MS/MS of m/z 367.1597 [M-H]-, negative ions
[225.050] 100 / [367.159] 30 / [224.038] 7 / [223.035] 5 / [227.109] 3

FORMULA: C20H24N4OS
FRAGMENTS: 225.050 C13H9N2S-, 223.035 C13H7N2S-
SMILES: CCN(CC)CCNC(=O)c1cn(-c2ccccc2)nc1-c1cccs1
INSTRUMENT: Bruker timsTOF Pro 2
COLLISION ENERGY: 20/40/60 eV combined
CCS: 199.3
